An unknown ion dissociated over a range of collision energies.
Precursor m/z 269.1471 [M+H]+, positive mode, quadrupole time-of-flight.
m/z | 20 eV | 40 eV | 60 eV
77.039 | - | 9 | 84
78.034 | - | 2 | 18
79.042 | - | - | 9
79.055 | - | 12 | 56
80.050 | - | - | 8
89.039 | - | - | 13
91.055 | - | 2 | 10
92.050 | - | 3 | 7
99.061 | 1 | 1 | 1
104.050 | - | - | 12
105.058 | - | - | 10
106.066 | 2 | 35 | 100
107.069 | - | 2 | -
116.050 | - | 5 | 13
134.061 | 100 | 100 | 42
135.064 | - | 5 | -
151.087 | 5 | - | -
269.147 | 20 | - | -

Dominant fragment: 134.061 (C8H8NO+) at low energy, 106.066 (C7H8N+) at high energy.
Assign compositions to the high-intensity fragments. 134.061 C8H8NO+, 106.066 C7H8N+, 105.058 C7H7N+, 89.039 C7H5+. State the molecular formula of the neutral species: C14H18F2N2O. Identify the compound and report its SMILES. CC(NCc1cccc(C(N)=O)c1)C1CC(F)(F)C1.
